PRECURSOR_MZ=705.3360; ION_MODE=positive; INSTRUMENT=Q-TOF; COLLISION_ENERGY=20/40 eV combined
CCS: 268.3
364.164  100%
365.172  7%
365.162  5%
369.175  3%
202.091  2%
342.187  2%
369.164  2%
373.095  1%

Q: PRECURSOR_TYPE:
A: [2M+Na]+
Q: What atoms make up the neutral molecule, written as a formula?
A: C19H23N3O3
